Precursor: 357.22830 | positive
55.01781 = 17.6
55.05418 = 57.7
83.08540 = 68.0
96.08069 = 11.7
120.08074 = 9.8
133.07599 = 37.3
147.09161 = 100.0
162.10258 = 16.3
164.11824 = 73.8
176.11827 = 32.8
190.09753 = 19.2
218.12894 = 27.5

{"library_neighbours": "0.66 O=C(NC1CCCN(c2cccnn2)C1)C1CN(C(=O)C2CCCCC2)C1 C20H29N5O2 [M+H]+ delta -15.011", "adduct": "[M+H]+", "neutral_mass": "356.2212", "formula": "C20H28N4O2", "fragments": "164.11824 C9H14N3+, 147.09161 C9H11N2+, 133.07599 C8H9N2+, 83.08540 C6H11+, 55.05418 C4H7+", "groups": "amide, piperidine, pyrimidine", "smiles": "c1(C2CCN(C(=O)C3CN(C(=O)C4CCCCC4)C3)CC2)ccncn1", "instrument": "Orbitrap ID-X", "collision_energy": "NCE 60"}
